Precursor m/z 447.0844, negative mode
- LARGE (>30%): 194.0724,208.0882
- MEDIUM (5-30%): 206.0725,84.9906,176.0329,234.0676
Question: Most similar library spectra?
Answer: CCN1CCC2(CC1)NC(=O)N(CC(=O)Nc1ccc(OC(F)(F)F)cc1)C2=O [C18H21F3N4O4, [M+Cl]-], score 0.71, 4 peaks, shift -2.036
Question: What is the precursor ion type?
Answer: [M+Cl]-
Question: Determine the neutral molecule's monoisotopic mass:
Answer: 412.1147
Question: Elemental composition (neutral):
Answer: C21H15F3N4O2
Question: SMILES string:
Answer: c1ccc2c(c1)nc(-c1ccccn1)n2CC(=O)Nc1ccc(OC(F)(F)F)cc1
Question: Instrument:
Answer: Orbitrap ID-X
Question: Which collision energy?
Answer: NCE 60%
